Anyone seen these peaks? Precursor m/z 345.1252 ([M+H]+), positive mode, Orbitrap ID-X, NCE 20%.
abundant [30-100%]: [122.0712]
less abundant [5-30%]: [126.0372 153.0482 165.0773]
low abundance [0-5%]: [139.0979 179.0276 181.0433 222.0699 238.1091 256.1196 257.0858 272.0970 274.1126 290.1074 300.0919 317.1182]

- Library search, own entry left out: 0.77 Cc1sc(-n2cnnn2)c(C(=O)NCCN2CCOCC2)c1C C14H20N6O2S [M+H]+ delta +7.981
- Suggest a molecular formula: C14H16N8OS
- Ion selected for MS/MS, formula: C14H17N8OS+
- Note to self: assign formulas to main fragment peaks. 257.0858 C13H13N4S+, 165.0773 C7H9N4O+, 126.0372 C6H8NS+, 122.0712 C6H8N3+
- If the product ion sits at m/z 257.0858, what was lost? CH4N4O
- Unsaturation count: 11
- Can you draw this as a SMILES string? c1(NCCNC(=O)c2c(-n3cnnn3)sc(C)c2C)ncccn1
